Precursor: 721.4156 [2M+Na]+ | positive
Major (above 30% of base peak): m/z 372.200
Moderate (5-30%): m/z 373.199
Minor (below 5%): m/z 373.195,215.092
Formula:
C17H27N5O3
Deduced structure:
CCCC(=O)N1CC2CCC(NC(=O)CCn3ncn(C)c3=O)C2C1
Instrument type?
Bruker timsTOF Pro 2
Which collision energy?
60 eV
CCS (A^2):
258.5
